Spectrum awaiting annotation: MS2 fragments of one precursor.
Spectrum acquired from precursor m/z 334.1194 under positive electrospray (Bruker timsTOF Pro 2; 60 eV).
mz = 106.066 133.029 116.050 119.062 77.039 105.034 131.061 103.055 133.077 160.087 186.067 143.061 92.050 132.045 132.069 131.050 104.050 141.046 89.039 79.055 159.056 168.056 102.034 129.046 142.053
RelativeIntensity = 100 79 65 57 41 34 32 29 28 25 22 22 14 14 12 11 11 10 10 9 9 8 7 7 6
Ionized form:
[M+H]+
Predicted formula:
C19H15N3O3
Functional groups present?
lactone; amide; benzene ring; pyrazole
Output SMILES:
O=C(CC1OC(=O)c2ccccc21)Nc1ccnn1-c1ccccc1
